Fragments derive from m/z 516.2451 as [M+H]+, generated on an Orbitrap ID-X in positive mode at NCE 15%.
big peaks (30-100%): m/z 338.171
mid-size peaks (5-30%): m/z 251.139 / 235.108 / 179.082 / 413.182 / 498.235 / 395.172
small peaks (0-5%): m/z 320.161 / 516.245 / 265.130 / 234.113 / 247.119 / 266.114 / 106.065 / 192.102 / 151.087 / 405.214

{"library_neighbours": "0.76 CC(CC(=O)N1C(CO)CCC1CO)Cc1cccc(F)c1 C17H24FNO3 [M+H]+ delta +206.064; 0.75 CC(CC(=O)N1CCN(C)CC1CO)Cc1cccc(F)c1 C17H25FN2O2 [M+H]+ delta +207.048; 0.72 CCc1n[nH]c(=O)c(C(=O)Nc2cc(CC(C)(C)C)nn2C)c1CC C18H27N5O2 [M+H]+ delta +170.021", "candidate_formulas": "C25H33N5O7 (-0.3 ppm), C26H37N5O2S2 (-2.0 ppm), C19H38ClN5O9 (+3.9 ppm); 123 CHNOPSFCl formulas within 5 ppm", "formula": "C25H33N5O7", "precursor_ion": "C25H34N5O7+", "fragments": "413.182 C21H25N4O5+, 338.171 C16H24N3O5+, 251.139 C13H19N2O3+, 235.108 C12H15N2O3+, 179.082 C9H11N2O2+", "class": "Hybrid peptides", "smiles": "C(O)C(NC(=O)C(CC)NC(=O)c1ccc[nH]1)C(=O)NC(CC(=O)NC(CC)C(=O)O)c1ccccc1", "name": "Asterinin D", "reported_from": "Aster tataricus"}
